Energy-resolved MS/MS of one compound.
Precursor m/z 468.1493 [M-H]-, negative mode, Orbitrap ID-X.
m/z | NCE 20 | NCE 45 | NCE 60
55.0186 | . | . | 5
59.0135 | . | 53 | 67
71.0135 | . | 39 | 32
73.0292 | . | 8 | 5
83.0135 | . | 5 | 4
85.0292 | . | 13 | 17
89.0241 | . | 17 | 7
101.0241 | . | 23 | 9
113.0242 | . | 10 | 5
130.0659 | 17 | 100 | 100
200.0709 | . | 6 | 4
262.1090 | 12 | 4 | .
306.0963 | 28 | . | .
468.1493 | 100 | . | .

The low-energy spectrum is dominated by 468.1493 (C21H26NO11-), the high-energy spectrum by 130.0659 (C9H8N-).
Question: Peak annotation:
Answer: 306.0963 C15H16NO6-, 262.1090 C14H16NO4-, 130.0659 C9H8N-, 113.0242 C5H5O3-, 101.0241 C4H5O3-, 89.0241 C3H5O3-, 85.0292 C4H5O2-, 71.0135 C3H3O2-
Question: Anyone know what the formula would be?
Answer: C21H27NO11
Question: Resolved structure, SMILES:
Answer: O=C(O)Cc1cn(C2OCC(O)C(O)C2OC2OC(CO)C(O)C(O)C2O)c2ccccc12
